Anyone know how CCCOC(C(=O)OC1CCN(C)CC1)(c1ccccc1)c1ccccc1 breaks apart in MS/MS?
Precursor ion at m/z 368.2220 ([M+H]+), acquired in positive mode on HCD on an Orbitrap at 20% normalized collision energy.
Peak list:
+++, >30% at m/z 96.0809 [C6H10N+],98.0966 [C6H12N+],368.2213 [C23H30NO3+].
++, 5-30% at m/z 167.0859 [C13H11+],308.1646 [C20H22NO2+].
+, <5% at m/z 184.1699.
